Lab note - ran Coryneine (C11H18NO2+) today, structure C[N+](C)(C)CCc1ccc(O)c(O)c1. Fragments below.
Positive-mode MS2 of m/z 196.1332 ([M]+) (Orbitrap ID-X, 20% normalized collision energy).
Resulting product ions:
137.0594 100 C8H9O2+
196.1331 86 C11H18NO2+
60.0804 32 C3H10N+
